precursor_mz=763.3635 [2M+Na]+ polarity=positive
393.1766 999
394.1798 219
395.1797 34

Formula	C19H25F3N2O2
Precursor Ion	C38H50F6N4NaO4+
Instrument	Bruker timsTOF Pro 2
Collision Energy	40 eV
Ccs	265.0
